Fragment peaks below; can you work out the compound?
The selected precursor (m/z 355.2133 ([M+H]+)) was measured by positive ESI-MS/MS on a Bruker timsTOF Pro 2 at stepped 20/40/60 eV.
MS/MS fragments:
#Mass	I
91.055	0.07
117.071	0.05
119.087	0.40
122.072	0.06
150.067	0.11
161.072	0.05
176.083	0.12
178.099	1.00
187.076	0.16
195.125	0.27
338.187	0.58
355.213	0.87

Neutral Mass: 354.2056
Fragments: 338.187 C20H24N3O2+, 195.125 C9H15N4O+, 178.099 C9H12N3O+, 176.083 C9H10N3O+, 119.087 C9H11+
Diagnostic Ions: 91.055 = benzyl/tropylium
Formula: C20H26N4O2
Rdbe: 10
Groups: amide; benzene ring; piperidine; imidazole
Smiles: Cc1ccccc1C(C)CC(=O)N1CCC(c2nc(C(N)=O)c[nH]2)CC1
